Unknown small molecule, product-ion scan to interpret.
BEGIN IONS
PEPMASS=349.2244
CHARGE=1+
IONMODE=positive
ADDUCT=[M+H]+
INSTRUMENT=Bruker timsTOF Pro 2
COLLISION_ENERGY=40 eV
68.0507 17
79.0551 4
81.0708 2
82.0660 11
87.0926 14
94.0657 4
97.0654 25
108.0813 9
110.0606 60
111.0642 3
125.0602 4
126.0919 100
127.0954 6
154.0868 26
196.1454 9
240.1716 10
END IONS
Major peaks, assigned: 154.0868 C8H12NO2+; 126.0919 C7H12NO+; 110.0606 C6H8NO+; 97.0654 C6H9O+; 68.0507 C4H6N+. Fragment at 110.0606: C6H8NO+. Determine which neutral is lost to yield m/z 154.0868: C10H17N3O. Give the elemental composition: C18H28N4O3. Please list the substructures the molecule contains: amide, secondary amine, tertiary amine, piperazine, pyrrolidine. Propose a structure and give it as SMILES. Cc1noc(C)c1CN1CCN(C(=O)C23CCOCC2CNC3)CC1. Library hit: 1-[(3aS,7aS)-octahydropyrano[3,4-c]pyrrole-7a-carbonyl]-4-[(3,5-dimethyl-1,2-oxazol-4-yl)methyl]piperazine.
